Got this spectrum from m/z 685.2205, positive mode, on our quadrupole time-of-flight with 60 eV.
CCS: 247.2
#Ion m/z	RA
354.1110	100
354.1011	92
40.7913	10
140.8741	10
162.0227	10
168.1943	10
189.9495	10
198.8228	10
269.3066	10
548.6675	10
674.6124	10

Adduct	[2M+Na]+
Formula	C16H17N3O5
